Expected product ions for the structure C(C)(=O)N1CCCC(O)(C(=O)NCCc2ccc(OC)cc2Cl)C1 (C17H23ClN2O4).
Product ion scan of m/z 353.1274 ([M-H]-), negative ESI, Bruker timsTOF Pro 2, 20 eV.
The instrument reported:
strong (>30%): 185.093 311.118 353.128
medium (5-30%): 140.072 143.083
weak (<5%): 335.116
Collision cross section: 186.8
